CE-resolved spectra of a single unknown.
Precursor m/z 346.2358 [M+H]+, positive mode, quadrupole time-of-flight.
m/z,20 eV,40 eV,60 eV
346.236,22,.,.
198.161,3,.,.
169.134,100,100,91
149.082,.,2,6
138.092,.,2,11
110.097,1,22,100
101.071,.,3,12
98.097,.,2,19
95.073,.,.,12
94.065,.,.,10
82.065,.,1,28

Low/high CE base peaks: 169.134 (C9H17N2O+) / 110.097 (C7H12N+).
Question: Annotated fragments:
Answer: 169.134 C9H17N2O+, 138.092 C8H12NO+, 110.097 C7H12N+, 101.071 C4H9N2O+, 98.097 C6H12N+, 95.073 C6H9N+, 94.065 C6H8N+, 82.065 C5H8N+
Question: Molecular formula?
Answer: C17H27N7O
Question: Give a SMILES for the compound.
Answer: CNC(=O)CN1CCC(CN(C)c2c(C)c(C)nc3ncnn23)CC1
